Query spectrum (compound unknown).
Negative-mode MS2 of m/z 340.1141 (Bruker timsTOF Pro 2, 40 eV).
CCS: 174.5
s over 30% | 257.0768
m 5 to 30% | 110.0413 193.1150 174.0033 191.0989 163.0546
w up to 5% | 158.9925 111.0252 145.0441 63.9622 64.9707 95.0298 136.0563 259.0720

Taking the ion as [M-H]-, the neutral mass is 340.1141 + 1.0073 = 341.1214 Da.
Taking C15H20FN3O3S from the 63 candidates at 10 ppm (+1.3 ppm error, RDBE 7).
Fragment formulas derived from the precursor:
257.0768 C11H14FN2O2S-, loss of C4H5NO
174.0033 C6H5FNO2S-, loss of C9H14N2O
163.0546 C5H11N2O2S-, loss of C10H8FNO
158.9925 C6H4FO2S-, loss of C9H15N3O
Possible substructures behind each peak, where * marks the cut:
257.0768 *N1CCCC(NS(=O)(=O)c2cccc(F)c2)C1
174.0033 *NS(=O)(=O)c1cccc(F)c1
163.0546 *N1CCCC(NS(*)(=O)=O)C1
158.9925 *S(=O)(=O)c1cccc(F)c1
It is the C15H20FN3O3S compound drawn as C=CCNC(=O)N1CCCC(NS(=O)(=O)c2cccc(F)c2)C1.
